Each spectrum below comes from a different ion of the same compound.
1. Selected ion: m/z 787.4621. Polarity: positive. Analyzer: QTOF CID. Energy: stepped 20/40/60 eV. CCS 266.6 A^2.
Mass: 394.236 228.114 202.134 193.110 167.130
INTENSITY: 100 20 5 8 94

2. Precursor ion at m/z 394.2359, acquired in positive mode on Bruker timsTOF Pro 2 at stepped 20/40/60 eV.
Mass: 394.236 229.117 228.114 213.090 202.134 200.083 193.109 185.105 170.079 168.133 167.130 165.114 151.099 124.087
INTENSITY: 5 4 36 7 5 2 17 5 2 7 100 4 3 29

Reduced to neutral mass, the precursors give 393.2274 from 787.4621 as [2M+H]+; 393.2286 from 394.2359 as [M+H]+.
Deduce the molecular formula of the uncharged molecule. C21H27N7O
Q: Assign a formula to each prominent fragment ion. from the [M+H]+ precursor, 228.114 C13H14N3O+, 202.134 C12H16N3+, 193.109 C9H13N4O+, 167.130 C8H15N4+, 124.087 C6H10N3+
Which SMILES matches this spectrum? CCc1c(NC(=O)N2CCN(c3cc(C)[nH]n3)CC2)cnn1-c1cccc(C)c1
What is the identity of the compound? N-[5-ethyl-1-(3-methylphenyl)-1H-pyrazol-4-yl]-4-(5-methyl-1H-pyrazol-3-yl)piperazine-1-carboxamide
